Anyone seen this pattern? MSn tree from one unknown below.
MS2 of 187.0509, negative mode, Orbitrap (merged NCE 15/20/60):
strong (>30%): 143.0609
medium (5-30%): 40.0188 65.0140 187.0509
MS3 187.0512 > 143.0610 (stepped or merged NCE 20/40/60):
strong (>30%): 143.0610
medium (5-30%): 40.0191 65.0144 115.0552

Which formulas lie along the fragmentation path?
C10H7N2O2- -(CO2)-> C9H7N2-
adduct	[M-H]-
formula	C10H8N2O2
smiles	O=C(O)c1cc(-c2ccccc2)n[nH]1
name	3-phenyl-1H-pyrazole-5-carboxylic acid
